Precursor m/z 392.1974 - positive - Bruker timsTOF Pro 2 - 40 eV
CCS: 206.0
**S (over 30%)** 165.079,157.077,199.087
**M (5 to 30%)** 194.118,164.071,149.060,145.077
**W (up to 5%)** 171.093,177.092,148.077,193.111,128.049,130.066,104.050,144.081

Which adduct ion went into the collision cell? [M+H]+
neutral_monoisotopic_mass: 391.1896
Formula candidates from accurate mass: C16H25N9OS (-0.4 ppm), C23H25N3O3 (+1.4 ppm), C17H33ClF3NOS (-5.7 ppm); 80 CHNOPSFCl formulas within 10 ppm
Give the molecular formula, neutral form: C23H25N3O3
For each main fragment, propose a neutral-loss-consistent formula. 199.087 C12H11N2O+; 165.079 C9H11NO2+; 157.077 C10H9N2+
Functional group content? amide; benzene ring; pyrazole
SMILES: CCOc1cc2c(cc1NC(=O)CCc1cnn(-c3ccccc3)c1)OC(C)C2
